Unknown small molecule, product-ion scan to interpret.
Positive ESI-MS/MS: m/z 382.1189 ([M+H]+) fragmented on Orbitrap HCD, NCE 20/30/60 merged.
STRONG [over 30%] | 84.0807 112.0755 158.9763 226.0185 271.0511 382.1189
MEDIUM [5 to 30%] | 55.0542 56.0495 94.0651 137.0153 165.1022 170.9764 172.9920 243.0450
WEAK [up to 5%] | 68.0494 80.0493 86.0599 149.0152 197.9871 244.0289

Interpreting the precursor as [M+H]+ gives M = 382.1189 - 1.0073, i.e. 381.1116 Da.
Only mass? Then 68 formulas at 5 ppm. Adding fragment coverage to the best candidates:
C16H21ClN5O2P -1.4 ppm, 100%
C17H21Cl2N5O -1.8 ppm, 100%
C11H18F2N7O4P -2.5 ppm, 100%
Result: C17H21Cl2N5O (-1.8 ppm, RDBE 9). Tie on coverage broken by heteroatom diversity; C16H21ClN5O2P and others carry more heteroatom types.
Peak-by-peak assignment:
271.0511 C11H13Cl2N4+, loss of C6H9NO
172.9920 C8H7Cl2+, loss of C9H15N5O
170.9764 C8H5Cl2+, loss of C9H17N5O
158.9763 C7H5Cl2+, loss of C10H17N5O
137.0153 C8H6Cl+, loss of C9H16ClN5O
112.0755 C6H10NO+, loss of C11H12Cl2N4
94.0651 C6H8N+, loss of C11H14Cl2N4O
84.0807 C5H10N+, loss of C12H12Cl2N4O; tetrahydropyridinium (piperidine type)
56.0495 C3H6N+, loss of C14H16Cl2N4O
Final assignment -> N-({1-[2-(2,5-dichlorophenyl)ethyl]-1H-1,2,3-triazol-4-yl}methyl)piperidine-4-carboxamide, C17H21Cl2N5O, N1CCC(C(=O)NCc2cn(CCc3cc(Cl)ccc3Cl)nn2)CC1
